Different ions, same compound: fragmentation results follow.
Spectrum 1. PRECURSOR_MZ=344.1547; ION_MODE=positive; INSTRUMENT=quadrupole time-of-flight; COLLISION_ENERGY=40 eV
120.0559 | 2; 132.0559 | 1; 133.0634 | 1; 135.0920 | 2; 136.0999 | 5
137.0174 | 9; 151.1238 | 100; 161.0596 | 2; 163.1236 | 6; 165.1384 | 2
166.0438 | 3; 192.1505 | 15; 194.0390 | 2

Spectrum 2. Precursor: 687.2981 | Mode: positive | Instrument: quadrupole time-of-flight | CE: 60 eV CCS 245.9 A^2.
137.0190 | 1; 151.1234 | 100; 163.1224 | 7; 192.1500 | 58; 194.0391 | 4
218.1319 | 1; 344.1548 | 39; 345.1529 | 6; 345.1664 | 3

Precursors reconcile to 343.1474 from 344.1547 as [M+H]+; 343.1454 from 687.2981 as [2M+H]+.
Question: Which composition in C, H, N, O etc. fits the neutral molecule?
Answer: C17H21N5OS
Question: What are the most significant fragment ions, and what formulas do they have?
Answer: from the [M+H]+ precursor, 192.1505 C11H18N3+; 163.1236 C10H15N2+; 151.1238 C9H15N2+; 137.0174 C6H5N2S+; 136.0999 C8H12N2+
Question: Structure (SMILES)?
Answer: CC(C)c1nc2c(n1C)CCN(Cc1nc(-c3ccsc3)no1)C2
